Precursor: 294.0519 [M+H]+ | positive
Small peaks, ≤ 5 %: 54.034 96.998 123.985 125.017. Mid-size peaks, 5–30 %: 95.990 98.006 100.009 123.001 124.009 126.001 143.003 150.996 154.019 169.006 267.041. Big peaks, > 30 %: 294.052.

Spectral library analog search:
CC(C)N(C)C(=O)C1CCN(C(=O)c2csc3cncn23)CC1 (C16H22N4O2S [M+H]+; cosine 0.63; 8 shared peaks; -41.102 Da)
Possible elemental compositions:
C9H13Cl2N5O2 (0.0 ppm), C10H10F3N3O2S (+0.1 ppm), C7H8F5N3O4 (+3.8 ppm); 25 CHNOPSFCl formulas within 5 ppm
Elemental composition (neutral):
C10H10F3N3O2S
In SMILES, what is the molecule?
CC(O)(CNC(=O)c1csc2cncn12)C(F)(F)F
Compound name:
N-(3,3,3-trifluoro-2-hydroxy-2-methylpropyl)imidazo[4,3-b][1,3]thiazole-3-carboxamide
Instrument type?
Orbitrap ID-X
Collision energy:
NCE 20/45/60 merged
